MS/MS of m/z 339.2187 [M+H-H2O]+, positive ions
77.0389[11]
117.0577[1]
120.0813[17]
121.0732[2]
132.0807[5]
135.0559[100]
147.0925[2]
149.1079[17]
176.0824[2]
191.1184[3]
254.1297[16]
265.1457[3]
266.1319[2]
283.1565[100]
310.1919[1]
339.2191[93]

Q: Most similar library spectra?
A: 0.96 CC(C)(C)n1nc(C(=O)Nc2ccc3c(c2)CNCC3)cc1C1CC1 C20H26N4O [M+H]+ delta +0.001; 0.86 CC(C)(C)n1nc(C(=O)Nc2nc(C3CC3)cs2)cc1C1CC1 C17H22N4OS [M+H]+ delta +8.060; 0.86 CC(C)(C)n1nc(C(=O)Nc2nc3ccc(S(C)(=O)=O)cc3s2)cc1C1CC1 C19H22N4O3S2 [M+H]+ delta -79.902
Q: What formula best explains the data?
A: C20H28N4O2
Q: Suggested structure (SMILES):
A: CCC(c1ccncc1)N(C)C(=O)NCc1ccc(OC(C)(C)C)nc1
Q: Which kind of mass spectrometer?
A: Bruker timsTOF Pro 2
Q: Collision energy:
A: stepped 20/40/60 eV
Q: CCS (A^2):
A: 204.8
